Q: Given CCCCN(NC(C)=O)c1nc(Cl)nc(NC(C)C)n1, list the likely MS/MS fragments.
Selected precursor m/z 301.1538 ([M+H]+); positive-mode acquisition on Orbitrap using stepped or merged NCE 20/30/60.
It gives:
203.0805(100), 161.0334(99), 245.0910(94), 301.1540(48), 259.1430(26), 125.0454(24), 167.0925(9), 125.0566(9)
